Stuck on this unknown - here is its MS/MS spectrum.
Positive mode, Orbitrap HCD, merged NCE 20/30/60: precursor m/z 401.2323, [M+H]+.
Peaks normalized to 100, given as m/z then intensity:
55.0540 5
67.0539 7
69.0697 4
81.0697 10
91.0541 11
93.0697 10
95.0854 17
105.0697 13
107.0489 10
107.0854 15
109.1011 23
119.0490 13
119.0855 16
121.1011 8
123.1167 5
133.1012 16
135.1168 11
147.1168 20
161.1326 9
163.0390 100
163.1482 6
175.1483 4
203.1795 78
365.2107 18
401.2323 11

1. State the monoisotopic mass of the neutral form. 400.2250
2. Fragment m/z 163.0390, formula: C9H7O3+
3. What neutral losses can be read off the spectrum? H4O2 (two waters) to 365.2107
4. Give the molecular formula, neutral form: C24H32O5
5. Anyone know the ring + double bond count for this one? 9
6. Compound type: Phenylpropanoids and polyketides / Coumarins and derivatives
7. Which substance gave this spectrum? 7-[(2,6-dihydroxy-2,5,5,8a-tetramethyl-3,4,4a,6,7,8-hexahydro-1H-naphthalen-1-yl)methoxy]chromen-2-one
8. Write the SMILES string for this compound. CC1(O)CCC2C(C)(C)C(O)CCC2(C)C1COc1ccc2ccc(=O)oc2c1
9. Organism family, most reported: Apiaceae
